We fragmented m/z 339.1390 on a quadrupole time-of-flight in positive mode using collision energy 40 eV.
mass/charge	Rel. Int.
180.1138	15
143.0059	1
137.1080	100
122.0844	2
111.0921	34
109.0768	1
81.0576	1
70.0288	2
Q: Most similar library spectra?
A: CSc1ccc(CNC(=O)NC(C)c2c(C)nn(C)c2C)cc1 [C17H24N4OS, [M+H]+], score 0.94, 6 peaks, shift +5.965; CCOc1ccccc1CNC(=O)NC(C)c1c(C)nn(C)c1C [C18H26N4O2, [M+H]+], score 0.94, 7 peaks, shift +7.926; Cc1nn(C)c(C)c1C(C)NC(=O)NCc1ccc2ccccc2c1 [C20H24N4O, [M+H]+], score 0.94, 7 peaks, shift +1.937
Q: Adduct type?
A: [M+H]+
Q: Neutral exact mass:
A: 338.1310
Q: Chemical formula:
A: C16H20ClFN4O
Q: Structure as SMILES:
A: c1(F)ccc(CNC(=O)NC(C)c2c(C)nn(C)c2C)cc1Cl
